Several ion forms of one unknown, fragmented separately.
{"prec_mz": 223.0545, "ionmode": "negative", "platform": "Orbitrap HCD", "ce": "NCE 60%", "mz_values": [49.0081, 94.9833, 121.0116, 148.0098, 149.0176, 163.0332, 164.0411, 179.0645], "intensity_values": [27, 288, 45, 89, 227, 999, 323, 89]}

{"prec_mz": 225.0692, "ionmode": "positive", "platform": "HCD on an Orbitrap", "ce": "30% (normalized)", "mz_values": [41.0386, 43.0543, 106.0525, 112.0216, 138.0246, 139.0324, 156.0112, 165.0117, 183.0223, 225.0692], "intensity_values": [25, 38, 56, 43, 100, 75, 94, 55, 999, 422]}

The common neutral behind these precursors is 224.0618 from 223.0545 as [M-H]-, 224.0619 from 225.0692 as [M+H]+.
What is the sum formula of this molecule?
C10H12N2O2S
Annotate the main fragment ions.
from the [M+H]+ precursor, 183.0223 C7H7N2O2S+, 165.0117 C7H5N2OS+, 139.0324 C6H7N2S+, 138.0246 C6H6N2S+, 43.0543 C3H7+
SMILES:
CC(C)c1nn(C)c2sc(C(=O)O)cc12
